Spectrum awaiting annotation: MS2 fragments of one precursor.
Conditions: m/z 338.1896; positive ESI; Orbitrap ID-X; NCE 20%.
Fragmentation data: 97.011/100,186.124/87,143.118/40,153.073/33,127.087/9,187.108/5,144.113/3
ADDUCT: [M+H]+
FORMULA: C17H27N3O2S
SMILES: CC(=O)N1CCCN(C(=O)NC(CC(C)C)c2cccs2)CC1
